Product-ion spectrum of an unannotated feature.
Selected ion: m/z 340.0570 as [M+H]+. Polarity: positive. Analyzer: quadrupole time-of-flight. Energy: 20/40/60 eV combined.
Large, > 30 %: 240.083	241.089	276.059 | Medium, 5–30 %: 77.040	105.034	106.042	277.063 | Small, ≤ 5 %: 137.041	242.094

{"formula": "C16H15ClFNO2S", "smiles": "Cc1ccc(F)c(C(=O)Nc2cc(CS(C)=O)ccc2Cl)c1", "name": "N-[2-chloro-5-(methanesulfinylmethyl)phenyl]-2-fluoro-5-methylbenzamide"}
